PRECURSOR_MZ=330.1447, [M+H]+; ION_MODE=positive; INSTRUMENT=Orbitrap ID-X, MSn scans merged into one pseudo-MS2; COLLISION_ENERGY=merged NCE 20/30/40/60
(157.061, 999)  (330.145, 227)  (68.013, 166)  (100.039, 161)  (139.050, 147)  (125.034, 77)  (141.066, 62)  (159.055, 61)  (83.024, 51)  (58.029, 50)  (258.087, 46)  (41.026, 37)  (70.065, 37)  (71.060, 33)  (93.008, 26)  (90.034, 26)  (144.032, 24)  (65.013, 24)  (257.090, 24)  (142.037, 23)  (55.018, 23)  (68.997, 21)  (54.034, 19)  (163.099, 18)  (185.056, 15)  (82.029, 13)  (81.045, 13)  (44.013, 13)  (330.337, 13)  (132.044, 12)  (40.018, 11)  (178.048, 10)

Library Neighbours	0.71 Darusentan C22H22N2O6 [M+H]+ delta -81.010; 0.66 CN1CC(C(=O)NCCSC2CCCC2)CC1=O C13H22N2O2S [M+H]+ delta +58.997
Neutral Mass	329.1376
Formula	C17H19N3O4
Groups	amide; methoxy; benzene ring; pyrimidine
Smiles	CCC1CN(C(=O)c2nc(OC)cc(OC)n2)c2ccccc2O1
